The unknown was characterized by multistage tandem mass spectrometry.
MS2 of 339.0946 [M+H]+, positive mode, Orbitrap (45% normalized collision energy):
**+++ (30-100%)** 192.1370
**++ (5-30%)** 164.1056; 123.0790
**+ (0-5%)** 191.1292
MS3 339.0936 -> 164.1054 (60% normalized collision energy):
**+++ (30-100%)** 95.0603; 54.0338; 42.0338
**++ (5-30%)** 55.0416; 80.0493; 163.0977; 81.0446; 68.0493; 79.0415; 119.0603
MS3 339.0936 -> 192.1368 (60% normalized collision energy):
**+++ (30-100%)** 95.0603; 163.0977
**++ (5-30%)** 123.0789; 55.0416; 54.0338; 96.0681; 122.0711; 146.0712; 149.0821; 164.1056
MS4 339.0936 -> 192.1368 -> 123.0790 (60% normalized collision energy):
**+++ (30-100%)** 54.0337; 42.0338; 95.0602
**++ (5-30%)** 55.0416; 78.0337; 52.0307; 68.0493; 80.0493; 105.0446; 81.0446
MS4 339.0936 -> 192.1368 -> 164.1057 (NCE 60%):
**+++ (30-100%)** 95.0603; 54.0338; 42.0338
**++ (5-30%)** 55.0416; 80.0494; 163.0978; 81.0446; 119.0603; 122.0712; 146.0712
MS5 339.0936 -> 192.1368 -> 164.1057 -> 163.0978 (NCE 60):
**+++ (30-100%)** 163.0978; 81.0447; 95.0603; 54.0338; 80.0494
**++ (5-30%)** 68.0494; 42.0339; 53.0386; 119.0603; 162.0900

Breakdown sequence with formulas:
C14H19N4O2S2+ -(C6H7O2S2)-> C8H12N4+
C14H19N4O2S2+ -(C4H3O2S2)-> C10H16N4+ -(C4H7N)-> C6H9N3+
C14H19N4O2S2+ -(C4H3O2S2)-> C10H16N4+ -(C2H4)-> C8H12N4+ -(H)-> C8H11N4+
- Which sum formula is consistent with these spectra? C14H18N4O2S2
- Resolved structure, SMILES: Cc1nc(N2CCCC2)nc(C)c1NS(=O)(=O)c1cccs1
